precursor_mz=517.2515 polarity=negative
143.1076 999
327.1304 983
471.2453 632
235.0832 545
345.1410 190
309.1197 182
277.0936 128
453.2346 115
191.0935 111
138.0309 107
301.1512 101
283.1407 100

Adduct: [M+HCOO]-
Neutral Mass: 472.2533
Formula: C21H36N4O8
Precursor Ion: C22H37N4O10-
Fragments: 471.2453 C21H35N4O8-, 453.2346 C21H33N4O7-, 345.1410 C13H21N4O7-, 327.1304 C13H19N4O6-, 277.0936 C12H13N4O4-, 235.0832 C10H11N4O3-, 191.0935 C9H11N4O-, 143.1076 C8H15O2-
Rdbe: 6
Groups: carboxylic acid, ester, amide, alcohol, methoxy, guanidine
Smiles: CCCCCCCC(=O)OCC(O)C(OC)C1OC(C(=O)O)=CC(N=C(N)N)C1NC(C)=O
Name: Laninamivir octanoate
Instrument: Orbitrap ID-X
Collision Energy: 20% (normalized)
